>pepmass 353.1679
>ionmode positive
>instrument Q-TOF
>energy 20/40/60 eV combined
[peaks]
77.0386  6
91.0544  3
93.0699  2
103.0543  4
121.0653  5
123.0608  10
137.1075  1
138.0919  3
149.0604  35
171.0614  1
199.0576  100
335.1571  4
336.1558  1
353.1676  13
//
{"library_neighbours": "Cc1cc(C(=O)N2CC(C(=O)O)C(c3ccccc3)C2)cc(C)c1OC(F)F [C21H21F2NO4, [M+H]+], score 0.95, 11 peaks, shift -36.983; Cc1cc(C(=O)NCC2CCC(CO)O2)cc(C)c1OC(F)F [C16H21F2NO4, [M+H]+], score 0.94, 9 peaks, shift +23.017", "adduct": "[M+H]+", "formula": "C18H22F2N2O3", "fragments": "199.0576 C10H9F2O2+, 123.0608 C8H8F+, 77.0386 C6H5+", "smiles": "Cc1cc(C(=O)NC2CCC(=O)NC23CCC3)cc(C)c1OC(F)F", "name": "4-(difluoromethoxy)-3,5-dimethyl-N-{6-oxo-5-azaspiro[3.5]nonan-9-yl}benzamide"}
